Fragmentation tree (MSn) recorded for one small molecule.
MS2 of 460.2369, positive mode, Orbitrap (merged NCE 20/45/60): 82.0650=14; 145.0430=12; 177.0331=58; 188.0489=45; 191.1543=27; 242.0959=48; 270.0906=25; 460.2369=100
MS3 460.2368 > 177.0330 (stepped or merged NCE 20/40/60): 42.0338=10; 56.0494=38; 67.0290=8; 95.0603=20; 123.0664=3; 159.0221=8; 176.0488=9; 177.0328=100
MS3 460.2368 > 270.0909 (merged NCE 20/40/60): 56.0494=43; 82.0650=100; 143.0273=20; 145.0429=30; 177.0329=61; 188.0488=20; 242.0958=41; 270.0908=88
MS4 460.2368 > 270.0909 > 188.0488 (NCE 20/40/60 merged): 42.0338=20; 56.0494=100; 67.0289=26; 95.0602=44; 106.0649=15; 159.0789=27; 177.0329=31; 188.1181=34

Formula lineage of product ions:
C23H34N5O3S+ -(C12H18N2)-> C11H16N3O3S+ -(C5H6O)-> C6H10N3O2S+
Adduct: [M+H]+
Formula: C23H33N5O3S
Name: 1-(2,5-DIMETHYLPHENYL)-4-{1-[(1-ETHYL-1H-IMIDAZOL-4-YL)SULFONYL]PIPERIDINE-4-CARBONYL}PIPERAZINE
Smiles: CCn1cnc(S(=O)(=O)N2CCC(C(=O)N3CCN(c4cc(C)ccc4C)CC3)CC2)c1
